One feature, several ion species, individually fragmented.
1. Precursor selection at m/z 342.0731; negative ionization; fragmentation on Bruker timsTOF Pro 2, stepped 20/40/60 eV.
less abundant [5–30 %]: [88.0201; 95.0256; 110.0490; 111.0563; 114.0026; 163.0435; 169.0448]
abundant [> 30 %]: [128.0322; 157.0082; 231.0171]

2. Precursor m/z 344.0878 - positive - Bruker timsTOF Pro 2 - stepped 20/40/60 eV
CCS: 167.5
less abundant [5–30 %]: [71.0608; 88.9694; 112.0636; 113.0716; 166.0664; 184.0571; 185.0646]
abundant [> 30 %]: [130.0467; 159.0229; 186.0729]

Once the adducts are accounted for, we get 343.0804 from 342.0731 as [M-H]-, 343.0805 from 344.0878 as [M+H]+.
- Elemental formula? C14H15F2N3O3S
- Fragment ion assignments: from the [M-H]- precursor, 231.0171 C9H7F2NO2S-; 157.0082 C5H5N2O2S-; 128.0322 C6H4F2N-; 110.0490 C5H6N2O-; 95.0256 C4H3N2O-
- Structure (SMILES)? CCc1noc(CS(=O)C(C)C(=O)Nc2c(F)cccc2F)n1
